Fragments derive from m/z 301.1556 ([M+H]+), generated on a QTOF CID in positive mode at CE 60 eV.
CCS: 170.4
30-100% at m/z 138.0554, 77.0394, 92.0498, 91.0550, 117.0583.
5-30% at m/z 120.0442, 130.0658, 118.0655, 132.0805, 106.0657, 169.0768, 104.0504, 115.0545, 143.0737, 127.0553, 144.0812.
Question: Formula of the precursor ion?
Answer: C17H21N2O3+
Question: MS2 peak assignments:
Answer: 138.0554 C7H8NO2+, 120.0442 C7H6NO+, 117.0583 C8H7N+, 92.0498 C6H6N+, 77.0394 C6H5+
Question: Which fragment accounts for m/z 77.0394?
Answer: C6H5+
Question: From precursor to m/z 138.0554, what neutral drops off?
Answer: C10H13NO
Question: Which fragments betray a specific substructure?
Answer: 77.0394 = phenyl
Question: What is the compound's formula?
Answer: C17H20N2O3
Question: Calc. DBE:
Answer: 9
Question: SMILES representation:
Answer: CC(C)c1cc(C(=O)N(c2ccccc2)C2CCOC2)no1
